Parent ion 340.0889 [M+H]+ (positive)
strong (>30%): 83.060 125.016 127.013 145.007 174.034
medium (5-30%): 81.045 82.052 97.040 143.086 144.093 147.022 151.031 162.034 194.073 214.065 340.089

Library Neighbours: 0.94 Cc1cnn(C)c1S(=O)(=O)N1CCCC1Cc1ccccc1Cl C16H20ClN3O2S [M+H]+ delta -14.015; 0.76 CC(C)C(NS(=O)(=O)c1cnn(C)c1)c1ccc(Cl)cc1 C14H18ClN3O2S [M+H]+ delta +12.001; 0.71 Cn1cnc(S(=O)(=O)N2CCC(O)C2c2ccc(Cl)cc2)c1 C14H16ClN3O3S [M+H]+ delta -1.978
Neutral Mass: 339.0808
Formula: C15H18ClN3O2S
Fragments: 214.065 C8H12N3O2S+; 145.007 C4H5N2O2S+; 125.016 C7H6Cl+; 83.060 C4H7N2+; 82.052 C4H6N2+
Groups: sulfonamide; benzene ring; pyrrolidine; pyrazole; aryl chloride
Smiles: Cn1nccc1S(=O)(=O)N1CCCC1Cc1ccccc1Cl
Instrument: Bruker timsTOF Pro 2
Collision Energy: 40 eV
Ccs: 168.1
